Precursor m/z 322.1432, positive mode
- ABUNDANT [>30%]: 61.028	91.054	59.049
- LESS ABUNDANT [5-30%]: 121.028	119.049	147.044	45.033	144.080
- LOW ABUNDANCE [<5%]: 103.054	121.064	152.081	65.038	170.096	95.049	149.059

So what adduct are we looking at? [M+H]+
What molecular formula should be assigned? C20H19NO3
Deduced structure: COCCOc1ccccc1C(=O)Nc1cccc2ccccc12
Which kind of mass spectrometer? Orbitrap ID-X
CE: NCE 60%
